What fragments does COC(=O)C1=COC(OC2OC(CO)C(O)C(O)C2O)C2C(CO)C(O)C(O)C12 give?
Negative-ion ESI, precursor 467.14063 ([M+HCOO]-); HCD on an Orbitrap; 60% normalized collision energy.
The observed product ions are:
Ion m/z	abundance	annotation
44.99783	67.4	CHO2-
55.01855	8.2	C3H3O-
68.99786	28.4	C3HO2-
71.01350	54.0	C3H3O2-
83.01351	33.6	C4H3O2-
101.02409	100.0	C4H5O3-
111.00846	78.7	C5H3O3-
143.03462	68.1	C6H7O4-
